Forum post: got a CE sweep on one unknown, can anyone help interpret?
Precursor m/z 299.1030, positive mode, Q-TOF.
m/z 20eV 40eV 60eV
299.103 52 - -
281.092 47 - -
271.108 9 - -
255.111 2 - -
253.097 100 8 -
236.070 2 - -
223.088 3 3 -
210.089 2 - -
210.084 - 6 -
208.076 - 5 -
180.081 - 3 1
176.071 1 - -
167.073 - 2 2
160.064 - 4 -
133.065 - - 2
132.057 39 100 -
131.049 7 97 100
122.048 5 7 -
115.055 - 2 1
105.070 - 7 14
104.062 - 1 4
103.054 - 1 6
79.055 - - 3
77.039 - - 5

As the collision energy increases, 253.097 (C15H13N2O2+) gives way to 131.049 (C9H7O+) as the dominant ion.
Note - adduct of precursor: [M+H]+
MS2 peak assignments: 281.092 C16H13N2O3+; 253.097 C15H13N2O2+; 132.057 C9H8O+; 131.049 C9H7O+; 105.070 C8H9+
What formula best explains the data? C16H14N2O4
SMILES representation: c1(C(=O)NC2COc3ccccc3C2)ccc(C(=O)O)nc1
